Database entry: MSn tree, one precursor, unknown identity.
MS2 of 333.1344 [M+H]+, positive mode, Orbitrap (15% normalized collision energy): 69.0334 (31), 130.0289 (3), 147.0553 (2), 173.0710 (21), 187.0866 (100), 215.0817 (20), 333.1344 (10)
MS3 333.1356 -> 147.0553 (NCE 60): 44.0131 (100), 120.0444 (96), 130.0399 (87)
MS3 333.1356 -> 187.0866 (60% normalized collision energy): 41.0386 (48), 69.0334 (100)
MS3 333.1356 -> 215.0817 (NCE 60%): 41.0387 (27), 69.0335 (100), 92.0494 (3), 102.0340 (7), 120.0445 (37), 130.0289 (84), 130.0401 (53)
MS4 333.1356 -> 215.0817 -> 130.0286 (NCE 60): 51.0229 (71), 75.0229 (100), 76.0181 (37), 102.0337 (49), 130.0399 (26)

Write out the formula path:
C19H17N4O2+ -(C11H10N2O)-> C8H7N2O+
C19H17N4O2+ -(C8H6N2O)-> C11H11N2O+
C19H17N4O2+ -(C7H6N2)-> C12H11N2O2+ -(C4H7NO)-> C8H4NO+
{"formula": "C19H16N4O2", "smiles": "c1cccc(-c2noc(CC(C)NC(=O)c3cccc(C#N)c3)n2)c1", "name": "3-cyano-N-[1-(3-phenyl-1,2,4-oxadiazol-5-yl)propan-2-yl]benzamide"}
